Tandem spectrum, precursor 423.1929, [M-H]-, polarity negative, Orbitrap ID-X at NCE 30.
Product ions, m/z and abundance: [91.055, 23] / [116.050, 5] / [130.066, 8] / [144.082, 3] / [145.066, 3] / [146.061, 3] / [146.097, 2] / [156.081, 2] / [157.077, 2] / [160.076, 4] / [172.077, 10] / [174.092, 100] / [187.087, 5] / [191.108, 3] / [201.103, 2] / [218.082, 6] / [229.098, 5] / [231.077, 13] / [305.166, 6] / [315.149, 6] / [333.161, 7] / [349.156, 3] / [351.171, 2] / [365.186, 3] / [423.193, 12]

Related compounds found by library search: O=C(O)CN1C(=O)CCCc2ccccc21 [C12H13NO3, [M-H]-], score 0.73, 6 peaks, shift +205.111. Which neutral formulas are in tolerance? C30H26F2 (-0.2 ppm), C20H24F4N6 (+0.8 ppm), C24H28N2O5 (+0.8 ppm); 64 CHNOPSFCl formulas within 5 ppm. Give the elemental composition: C24H28N2O5. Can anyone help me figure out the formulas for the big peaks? 231.077 C12H11N2O3-; 174.092 C11H12NO-; 172.077 C11H10NO-; 130.066 C9H8N-; 91.055 C7H7-. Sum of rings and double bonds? 12. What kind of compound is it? Organic acids and derivatives > Carboxylic acids and derivatives > Amino acids, peptides, and analogues. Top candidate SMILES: c1ccc2c(c1)CCC(NC(CCc1ccccc1)C(=O)OCC)C(=O)N2CC(=O)O. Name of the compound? benazepril.
